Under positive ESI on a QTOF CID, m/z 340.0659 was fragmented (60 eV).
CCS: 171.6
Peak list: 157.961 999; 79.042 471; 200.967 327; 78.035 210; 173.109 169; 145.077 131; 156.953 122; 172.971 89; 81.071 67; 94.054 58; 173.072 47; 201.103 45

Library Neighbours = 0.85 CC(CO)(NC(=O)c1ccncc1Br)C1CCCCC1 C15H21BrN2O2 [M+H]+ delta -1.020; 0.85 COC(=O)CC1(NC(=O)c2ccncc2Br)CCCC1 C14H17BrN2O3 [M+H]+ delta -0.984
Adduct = [M+H]+
Formula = C14H18BrN3O2
Fragments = 200.967 C6H6BrN2O+, 157.961 C5H5BrN+, 79.042 C5H5N+
Smiles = NC(=O)CC1(NC(=O)c2ccncc2Br)CCCCC1
